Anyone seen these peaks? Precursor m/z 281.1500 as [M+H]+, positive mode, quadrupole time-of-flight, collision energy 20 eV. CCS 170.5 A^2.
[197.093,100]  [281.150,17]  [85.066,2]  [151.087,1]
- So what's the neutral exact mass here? 280.1423
- Which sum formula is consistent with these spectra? C14H20N2O4
- Which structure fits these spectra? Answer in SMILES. C1CC(c2cc(C(=O)O)on2)CCN1C(=O)CCCC
- Compound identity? 3-(1-pentanoylpiperidin-4-yl)-1,2-oxazole-5-carboxylic acid
